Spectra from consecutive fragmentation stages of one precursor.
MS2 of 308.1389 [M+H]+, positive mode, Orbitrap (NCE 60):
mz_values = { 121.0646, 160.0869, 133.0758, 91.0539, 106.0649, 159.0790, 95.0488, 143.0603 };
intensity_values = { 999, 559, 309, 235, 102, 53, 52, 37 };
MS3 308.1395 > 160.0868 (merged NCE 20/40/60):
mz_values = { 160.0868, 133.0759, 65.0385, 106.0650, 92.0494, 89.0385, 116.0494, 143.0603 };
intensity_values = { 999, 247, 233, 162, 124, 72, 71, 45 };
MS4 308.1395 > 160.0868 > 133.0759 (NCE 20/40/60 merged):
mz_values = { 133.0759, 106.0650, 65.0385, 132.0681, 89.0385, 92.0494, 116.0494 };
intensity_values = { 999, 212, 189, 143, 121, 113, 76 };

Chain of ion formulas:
C18H18N3O2+ -(C9H8O2)-> C9H10N3+ -(CHN)-> C8H9N2+
Which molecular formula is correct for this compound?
C18H17N3O2
Connectivity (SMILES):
c1(OC)cccc(CC(=O)Nc2ccc(-c3ccn[nH]3)cc2)c1
